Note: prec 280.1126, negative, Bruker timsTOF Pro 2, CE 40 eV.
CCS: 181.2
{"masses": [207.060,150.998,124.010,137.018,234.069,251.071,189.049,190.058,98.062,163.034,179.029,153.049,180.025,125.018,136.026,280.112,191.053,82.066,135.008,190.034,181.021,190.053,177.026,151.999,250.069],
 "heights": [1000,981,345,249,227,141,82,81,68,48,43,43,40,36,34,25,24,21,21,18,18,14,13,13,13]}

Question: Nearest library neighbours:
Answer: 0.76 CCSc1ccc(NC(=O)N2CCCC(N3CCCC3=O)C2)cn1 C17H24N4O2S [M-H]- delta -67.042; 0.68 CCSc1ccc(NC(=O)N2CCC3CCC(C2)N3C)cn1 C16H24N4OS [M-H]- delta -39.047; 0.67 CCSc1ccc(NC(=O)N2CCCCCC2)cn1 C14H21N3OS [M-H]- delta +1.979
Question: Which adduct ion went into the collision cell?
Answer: [M-H]-
Question: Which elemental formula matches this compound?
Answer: C13H19N3O2S
Question: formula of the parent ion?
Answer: C13H18N3O2S-
Question: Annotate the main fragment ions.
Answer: 207.060 C10H11N2OS-, 150.998 C6H3N2OS-, 124.010 C5H4N2S-
Question: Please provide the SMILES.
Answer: CCSc1ccc(NC(=O)N2CCCC(O)C2)cn1
